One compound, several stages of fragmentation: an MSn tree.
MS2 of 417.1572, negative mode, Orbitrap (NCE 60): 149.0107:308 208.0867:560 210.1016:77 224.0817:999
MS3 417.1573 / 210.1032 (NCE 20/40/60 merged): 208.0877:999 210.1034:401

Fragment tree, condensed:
C23H21N4O4-, minus C10H9NO4 gives C13H12N3-
adduct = [M-H]-
formula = C23H22N4O4
smiles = COc1ccc(OC)c(NC(=O)Cn2c(=O)n(-c3ccc(C)cc3)c3ncccc32)c1
name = N-(2,5-DIMETHOXYPHENYL)-2-[3-(4-METHYLPHENYL)-2-OXO-1H,2H,3H-IMIDAZO[4,5-B]PYRIDIN-1-YL]ACETAMIDE
